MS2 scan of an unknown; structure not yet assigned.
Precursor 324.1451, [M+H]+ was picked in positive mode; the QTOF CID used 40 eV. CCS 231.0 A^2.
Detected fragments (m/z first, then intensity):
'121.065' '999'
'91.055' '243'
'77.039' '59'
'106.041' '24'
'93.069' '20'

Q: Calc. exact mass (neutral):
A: 323.1369
Q: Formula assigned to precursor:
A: C16H22NO6+
Q: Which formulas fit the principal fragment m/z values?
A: 121.065 C8H9O+, 91.055 C7H7+, 77.039 C6H5+
Q: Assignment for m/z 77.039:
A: C6H5+
Q: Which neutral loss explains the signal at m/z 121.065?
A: C8H13NO5
Q: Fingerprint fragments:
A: 91.055 = benzyl/tropylium, 77.039 = phenyl
Q: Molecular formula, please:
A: C16H21NO6
Q: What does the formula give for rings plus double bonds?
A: 7
Q: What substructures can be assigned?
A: carboxylic acid, amide, methoxy, benzene ring, morpholine
Q: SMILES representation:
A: COc1cccc(COC(C)C(=O)N2CCOC(C(=O)O)C2)c1
